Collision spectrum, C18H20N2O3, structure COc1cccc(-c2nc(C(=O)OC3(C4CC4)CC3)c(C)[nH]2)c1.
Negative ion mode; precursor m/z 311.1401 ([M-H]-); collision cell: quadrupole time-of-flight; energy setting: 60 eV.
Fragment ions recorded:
```text
144.070/100 "C9H8N2-"
118.031/60
172.064/56 "C10H8N2O-"
143.061/19 "C9H7N2-"
90.035/7
95.049/5 "C6H7O-"
171.055/4
```
CCS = 185.0
